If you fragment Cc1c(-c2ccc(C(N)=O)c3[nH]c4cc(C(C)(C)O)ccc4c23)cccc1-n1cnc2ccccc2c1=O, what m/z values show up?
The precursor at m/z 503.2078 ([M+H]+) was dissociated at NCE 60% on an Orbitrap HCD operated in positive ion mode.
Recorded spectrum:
<ions>
<pt mz="92.0491" intensity="14"/>
<pt mz="104.0490" intensity="14"/>
<pt mz="120.0440" intensity="93"/>
<pt mz="132.0440" intensity="21"/>
<pt mz="254.0966" intensity="25"/>
<pt mz="279.1049" intensity="22"/>
<pt mz="294.1284" intensity="100" assignment="C22H16N+"/>
<pt mz="295.1359" intensity="56" assignment="C22H17N+"/>
<pt mz="425.1526" intensity="13"/>
<pt mz="440.1763" intensity="33" assignment="C30H22N3O+"/>
<pt mz="468.1708" intensity="25" assignment="C31H22N3O2+"/>
<pt mz="486.1818" intensity="18" assignment="C31H24N3O3+"/>
</ions>
